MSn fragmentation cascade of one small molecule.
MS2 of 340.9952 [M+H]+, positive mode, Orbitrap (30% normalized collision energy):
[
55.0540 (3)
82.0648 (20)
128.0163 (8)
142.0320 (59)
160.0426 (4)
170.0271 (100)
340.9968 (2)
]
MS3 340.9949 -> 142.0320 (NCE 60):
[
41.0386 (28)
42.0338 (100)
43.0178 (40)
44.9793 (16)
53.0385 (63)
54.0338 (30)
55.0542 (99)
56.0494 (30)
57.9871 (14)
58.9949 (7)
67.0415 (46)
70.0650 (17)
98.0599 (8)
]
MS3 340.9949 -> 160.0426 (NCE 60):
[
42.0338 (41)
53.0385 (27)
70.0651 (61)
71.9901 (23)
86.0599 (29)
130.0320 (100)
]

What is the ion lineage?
C13H14BrN2O2S+ -(C7H6BrNO)-> C6H8NOS+
Formula	C13H13BrN2O2S
Smiles	Cc1nc(SCC(=O)Nc2ccccc2Br)oc1C
